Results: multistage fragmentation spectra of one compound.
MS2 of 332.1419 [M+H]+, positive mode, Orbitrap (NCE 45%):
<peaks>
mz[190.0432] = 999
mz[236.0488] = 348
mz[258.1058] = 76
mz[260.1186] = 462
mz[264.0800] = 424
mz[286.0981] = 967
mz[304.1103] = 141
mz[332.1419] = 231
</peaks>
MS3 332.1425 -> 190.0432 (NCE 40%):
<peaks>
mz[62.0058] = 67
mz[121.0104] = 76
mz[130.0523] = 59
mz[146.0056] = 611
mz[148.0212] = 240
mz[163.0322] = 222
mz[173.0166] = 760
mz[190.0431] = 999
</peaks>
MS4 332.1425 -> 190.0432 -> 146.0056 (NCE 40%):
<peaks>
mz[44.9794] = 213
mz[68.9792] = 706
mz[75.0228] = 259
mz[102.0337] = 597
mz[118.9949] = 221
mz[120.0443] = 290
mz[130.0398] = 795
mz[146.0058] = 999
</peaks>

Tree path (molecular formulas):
C17H22N3O2S+ -(C8H14O2)-> C9H8N3S+ -(CH4N2)-> C8H4NS+
Question: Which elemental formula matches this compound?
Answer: C17H21N3O2S
Question: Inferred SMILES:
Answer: CCOC(=O)C1CCc2sc3ncnc(NC4CCCC4)c3c21
